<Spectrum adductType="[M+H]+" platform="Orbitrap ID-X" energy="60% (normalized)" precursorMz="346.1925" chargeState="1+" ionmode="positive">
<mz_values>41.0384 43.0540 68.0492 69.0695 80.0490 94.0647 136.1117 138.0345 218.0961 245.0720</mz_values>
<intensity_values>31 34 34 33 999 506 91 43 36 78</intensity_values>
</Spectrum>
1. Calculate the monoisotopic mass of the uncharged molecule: 345.1853
2. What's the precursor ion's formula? C19H25FN3O2+
3. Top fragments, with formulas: 245.0720 C13H10FN2O2+; 138.0345 C7H5FNO+; 136.1117 C9H14N+; 94.0647 C6H8N+; 80.0490 C5H6N+; 69.0695 C5H9+; 68.0492 C4H6N+; 43.0540 C3H7+
4. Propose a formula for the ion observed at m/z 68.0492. C4H6N+
5. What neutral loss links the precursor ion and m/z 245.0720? C6H15N
6. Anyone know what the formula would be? C19H24FN3O2
7. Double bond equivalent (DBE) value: 9
8. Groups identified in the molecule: amide, benzene ring, aryl fluoride
9. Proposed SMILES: CC(C)CC(C(=O)Nc1ccc(F)c(C(=O)N(C)C)c1)n1cccc1
